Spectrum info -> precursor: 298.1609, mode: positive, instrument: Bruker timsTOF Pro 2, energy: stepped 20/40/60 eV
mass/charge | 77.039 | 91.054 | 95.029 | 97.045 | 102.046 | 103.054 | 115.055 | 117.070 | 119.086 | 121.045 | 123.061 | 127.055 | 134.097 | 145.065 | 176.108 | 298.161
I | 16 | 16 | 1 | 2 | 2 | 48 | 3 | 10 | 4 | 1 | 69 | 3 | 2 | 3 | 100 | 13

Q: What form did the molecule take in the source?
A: [M+H-NH3]+
Q: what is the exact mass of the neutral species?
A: 314.1794
Q: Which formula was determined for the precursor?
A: C19H21FNO+
Q: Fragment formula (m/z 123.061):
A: C8H8F+
Q: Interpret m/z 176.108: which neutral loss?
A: C8H7F
Q: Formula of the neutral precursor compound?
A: C19H23FN2O
Q: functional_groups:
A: amide; primary amine; benzene ring; aryl fluoride
Q: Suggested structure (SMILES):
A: CC(c1ccc(F)cc1)N(C)C(=O)CCC(N)c1ccccc1
Q: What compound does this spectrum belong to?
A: 4-amino-N-[1-(4-fluorophenyl)ethyl]-N-methyl-4-phenylbutanamide
